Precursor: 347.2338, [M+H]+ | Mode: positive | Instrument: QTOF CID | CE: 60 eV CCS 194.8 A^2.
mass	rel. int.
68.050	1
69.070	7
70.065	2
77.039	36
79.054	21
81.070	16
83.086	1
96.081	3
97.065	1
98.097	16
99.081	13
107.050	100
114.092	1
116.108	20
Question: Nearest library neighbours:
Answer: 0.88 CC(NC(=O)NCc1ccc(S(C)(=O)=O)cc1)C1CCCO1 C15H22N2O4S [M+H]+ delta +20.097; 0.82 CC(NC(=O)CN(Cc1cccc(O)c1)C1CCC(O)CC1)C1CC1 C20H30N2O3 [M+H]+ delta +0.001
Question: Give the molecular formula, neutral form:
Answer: C20H30N2O3
Question: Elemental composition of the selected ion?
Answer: C20H31N2O3+
Question: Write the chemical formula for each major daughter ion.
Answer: 116.108 C6H14NO+; 107.050 C7H7O+; 99.081 C6H11O+; 98.097 C6H12N+; 81.070 C6H9+; 79.054 C6H7+; 77.039 C6H5+; 69.070 C5H9+
Question: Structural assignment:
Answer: O=C(NCc1cccc(OC2CCCCC2)c1)N1CCC(CCO)C1
